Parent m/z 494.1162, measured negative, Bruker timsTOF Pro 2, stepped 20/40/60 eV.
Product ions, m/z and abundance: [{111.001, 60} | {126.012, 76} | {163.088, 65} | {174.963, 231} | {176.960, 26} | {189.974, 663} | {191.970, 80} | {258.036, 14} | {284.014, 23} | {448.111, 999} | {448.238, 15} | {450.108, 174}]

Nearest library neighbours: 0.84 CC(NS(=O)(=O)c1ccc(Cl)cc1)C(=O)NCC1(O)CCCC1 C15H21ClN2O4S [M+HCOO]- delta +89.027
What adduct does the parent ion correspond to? [M+HCOO]-
Mass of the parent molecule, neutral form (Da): 449.1176
Give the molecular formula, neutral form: C21H24ClN3O4S
Enter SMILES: O=C(CNC(=O)C1CCN(S(=O)(=O)c2ccc(Cl)cc2)CC1)NCc1ccccc1
